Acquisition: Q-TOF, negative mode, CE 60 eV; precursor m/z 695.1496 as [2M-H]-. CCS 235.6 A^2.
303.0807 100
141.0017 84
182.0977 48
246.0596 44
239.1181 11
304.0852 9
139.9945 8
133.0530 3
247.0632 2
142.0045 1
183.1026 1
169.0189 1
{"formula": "C16H16N2O5S", "fragments": "303.0807 C15H15N2O3S-, 246.0596 C13H12NO2S-, 141.0017 C6H5O2S-", "smiles": "CNC(=O)c1ccc(S(=O)(=O)Nc2cccc(CC(=O)O)c2)cc1", "name": "2-{3-[4-(methylcarbamoyl)benzenesulfonamido]phenyl}acetic acid"}
